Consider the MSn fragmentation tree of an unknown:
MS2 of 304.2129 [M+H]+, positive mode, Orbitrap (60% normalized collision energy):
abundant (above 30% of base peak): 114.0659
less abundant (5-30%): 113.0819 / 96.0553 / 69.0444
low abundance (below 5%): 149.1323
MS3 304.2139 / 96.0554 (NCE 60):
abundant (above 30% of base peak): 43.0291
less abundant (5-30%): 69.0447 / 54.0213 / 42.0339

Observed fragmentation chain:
C16H26N5O+, minus C12H20N2O gives C4H6N3+
Question: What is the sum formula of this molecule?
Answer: C16H25N5O
Question: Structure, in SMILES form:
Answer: Cn1cnc(CNC(=O)NCC2C3CC4CC(C3)CC2C4)n1
